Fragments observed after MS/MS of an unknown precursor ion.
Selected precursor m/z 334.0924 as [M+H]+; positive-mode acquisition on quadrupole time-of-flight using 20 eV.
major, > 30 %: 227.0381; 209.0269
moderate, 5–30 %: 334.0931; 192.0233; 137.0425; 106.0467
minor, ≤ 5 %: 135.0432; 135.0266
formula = C14H17F2NO4S
smiles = O=S(=O)(c1cc(C(=O)O)ccc1C(C)C)N1CC(F)C(F)C1
